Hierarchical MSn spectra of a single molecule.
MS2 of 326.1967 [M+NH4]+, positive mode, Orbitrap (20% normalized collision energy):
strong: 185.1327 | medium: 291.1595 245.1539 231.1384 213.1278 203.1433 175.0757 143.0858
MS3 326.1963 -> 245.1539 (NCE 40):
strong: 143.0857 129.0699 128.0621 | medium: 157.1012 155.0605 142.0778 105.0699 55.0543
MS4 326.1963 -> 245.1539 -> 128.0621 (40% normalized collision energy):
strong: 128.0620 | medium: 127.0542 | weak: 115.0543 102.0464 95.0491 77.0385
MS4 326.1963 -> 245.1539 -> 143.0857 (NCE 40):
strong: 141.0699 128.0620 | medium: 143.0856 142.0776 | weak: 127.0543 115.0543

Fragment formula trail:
C17H28NO5+ -(CH7NO3)-> C16H21O2+ -(C6H13O2)-> C10H8+
C17H28NO5+ -(CH7NO3)-> C16H21O2+ -(C5H10O2)-> C11H11+
What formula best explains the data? C17H24O5. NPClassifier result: Terpenoids / Sesquiterpenoids. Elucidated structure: C1(C)=C(C(C)CCCOC(C)=O)C(O)C2C(=C)C(=O)OC2C1. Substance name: Inulicin.
